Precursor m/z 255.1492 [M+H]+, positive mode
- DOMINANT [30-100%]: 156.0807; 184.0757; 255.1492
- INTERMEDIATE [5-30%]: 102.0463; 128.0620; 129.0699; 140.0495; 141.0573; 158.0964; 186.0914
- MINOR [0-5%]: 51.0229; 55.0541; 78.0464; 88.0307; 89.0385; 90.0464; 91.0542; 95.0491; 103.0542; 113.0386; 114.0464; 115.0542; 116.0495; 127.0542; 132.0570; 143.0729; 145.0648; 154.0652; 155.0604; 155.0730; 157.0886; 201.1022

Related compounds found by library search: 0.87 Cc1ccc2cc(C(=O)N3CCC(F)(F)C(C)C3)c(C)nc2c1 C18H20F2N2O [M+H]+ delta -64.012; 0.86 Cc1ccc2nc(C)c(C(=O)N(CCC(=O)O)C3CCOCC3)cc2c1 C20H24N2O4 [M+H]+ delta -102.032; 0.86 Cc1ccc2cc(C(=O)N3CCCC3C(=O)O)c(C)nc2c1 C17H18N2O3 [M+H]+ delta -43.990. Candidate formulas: C16H18N2O (0.0 ppm), C8H20ClFN6 (-1.1 ppm), C6H16F2N8O (+1.6 ppm), C8H22N4O3S (+2.6 ppm); 5 CHNOPSFCl formulas within 5 ppm. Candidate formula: C16H18N2O. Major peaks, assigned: 186.0914 C12H12NO+; 184.0757 C12H10NO+; 158.0964 C11H12N+; 157.0886 C11H11N+; 156.0807 C11H10N+; 154.0652 C11H8N+; 141.0573 C10H7N+; 140.0495 C10H6N+. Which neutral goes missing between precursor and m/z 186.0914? C4H7N. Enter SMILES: Cc1ccc2nc(C)c(C(=O)NCC3CC3)cc2c1. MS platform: Orbitrap ID-X, MSn scans merged into one pseudo-MS2. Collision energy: NCE 20/40/45/60 merged.
